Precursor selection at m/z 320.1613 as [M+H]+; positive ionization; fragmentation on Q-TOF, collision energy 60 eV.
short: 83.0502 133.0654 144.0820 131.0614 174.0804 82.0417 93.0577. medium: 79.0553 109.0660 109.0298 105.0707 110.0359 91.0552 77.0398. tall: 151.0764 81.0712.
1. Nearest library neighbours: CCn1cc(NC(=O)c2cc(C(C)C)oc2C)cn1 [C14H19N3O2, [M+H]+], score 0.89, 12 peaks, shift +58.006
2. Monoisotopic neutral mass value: 319.1532
3. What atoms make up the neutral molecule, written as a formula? C16H21N3O4
4. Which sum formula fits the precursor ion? C16H22N3O4+
5. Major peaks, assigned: 151.0764 C9H11O2+; 81.0712 C6H9+; 79.0553 C6H7+
6. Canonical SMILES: Cc1oc(C(C)C)cc1C(=O)Nc1cnn(C(C)(C)C(=O)O)c1
